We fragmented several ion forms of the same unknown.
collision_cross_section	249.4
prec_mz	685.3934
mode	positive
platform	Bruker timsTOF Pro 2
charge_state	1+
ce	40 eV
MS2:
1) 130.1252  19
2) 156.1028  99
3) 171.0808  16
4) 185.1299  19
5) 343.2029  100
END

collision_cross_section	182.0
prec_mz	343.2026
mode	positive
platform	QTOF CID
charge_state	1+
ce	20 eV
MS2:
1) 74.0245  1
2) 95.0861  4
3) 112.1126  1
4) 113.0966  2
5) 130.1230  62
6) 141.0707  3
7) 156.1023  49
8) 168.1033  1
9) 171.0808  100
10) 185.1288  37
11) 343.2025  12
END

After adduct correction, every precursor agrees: 342.1931 from 685.3934 as [2M+H]+, 342.1953 from 343.2026 as [M+H]+.
formula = C20H26N2O3
fragments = from the [2M+H]+ precursor, 343.2029 C20H27N2O3+, 185.1299 C9H17N2O2+, 171.0808 C12H11O+, 156.1028 C8H14NO2+
smiles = C(NC(=O)NCC1CCCC(C)O1)c1c(OC)ccc2ccccc12
